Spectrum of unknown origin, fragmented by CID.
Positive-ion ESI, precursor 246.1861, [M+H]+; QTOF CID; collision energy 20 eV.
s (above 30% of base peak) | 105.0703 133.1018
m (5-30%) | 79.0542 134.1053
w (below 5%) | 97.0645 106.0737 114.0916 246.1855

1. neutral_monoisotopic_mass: 245.1780
2. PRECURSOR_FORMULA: C16H24NO+
3. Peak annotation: 133.1018 C10H13+; 114.0916 C6H12NO+; 105.0703 C8H9+; 79.0542 C6H7+
4. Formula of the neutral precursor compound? C16H23NO
5. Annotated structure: CCC(NC1C=CC(CO)C1)c1ccc(C)cc1
